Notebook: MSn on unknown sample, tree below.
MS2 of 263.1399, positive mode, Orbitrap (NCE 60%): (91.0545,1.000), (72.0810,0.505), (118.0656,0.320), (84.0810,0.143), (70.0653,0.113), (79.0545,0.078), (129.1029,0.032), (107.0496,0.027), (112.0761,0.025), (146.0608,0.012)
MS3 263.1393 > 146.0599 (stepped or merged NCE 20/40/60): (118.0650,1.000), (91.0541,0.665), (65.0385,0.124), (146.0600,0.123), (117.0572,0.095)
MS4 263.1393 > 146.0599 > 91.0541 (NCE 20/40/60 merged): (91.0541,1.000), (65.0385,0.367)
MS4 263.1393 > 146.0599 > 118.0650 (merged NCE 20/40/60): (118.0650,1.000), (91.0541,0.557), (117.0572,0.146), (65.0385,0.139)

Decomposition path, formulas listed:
C14H19N2O3+ -(C5H11NO2)-> C9H8NO+ -(C2HNO)-> C7H7+
C14H19N2O3+ -(C5H11NO2)-> C9H8NO+ -(CO)-> C8H8N+
Adduct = [M+H]+
Formula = C14H18N2O3
Smiles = O=C(NCC(=O)N1CCCC1)C(O)c1ccccc1
